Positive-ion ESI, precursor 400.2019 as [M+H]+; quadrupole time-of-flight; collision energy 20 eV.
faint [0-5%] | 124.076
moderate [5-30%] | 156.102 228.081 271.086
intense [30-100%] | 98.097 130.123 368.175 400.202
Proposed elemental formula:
C17H29N5O4S
Which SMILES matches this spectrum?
C1N(C(=O)NC2CCN(S(=O)(=O)c3cnn(C)c3)CC2)CCCC1(C)OC
